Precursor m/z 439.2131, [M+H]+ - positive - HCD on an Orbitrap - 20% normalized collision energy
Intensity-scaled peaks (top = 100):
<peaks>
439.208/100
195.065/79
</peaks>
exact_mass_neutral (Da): 438.2056. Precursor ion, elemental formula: C27H27N4O2+. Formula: C27H26N4O2. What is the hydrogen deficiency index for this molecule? 17. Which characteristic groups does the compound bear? amide; methoxy; benzene ring; indole; imidazole. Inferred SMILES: COCCn1cc(CC(=O)NC(c2ccccc2)c2nc3ccccc3[nH]2)c2ccccc21.
